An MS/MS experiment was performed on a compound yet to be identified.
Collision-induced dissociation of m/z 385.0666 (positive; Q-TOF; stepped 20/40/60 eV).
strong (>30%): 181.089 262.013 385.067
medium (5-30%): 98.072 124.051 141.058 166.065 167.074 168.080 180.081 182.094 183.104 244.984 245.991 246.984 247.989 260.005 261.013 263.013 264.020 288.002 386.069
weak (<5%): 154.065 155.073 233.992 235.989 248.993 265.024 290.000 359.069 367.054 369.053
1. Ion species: [M+H]+
2. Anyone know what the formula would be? C18H17BrN4O
3. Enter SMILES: Cc1c(C2CC2)nc2ccc(Br)cc2c1C(=O)Nc1ccn(C)n1
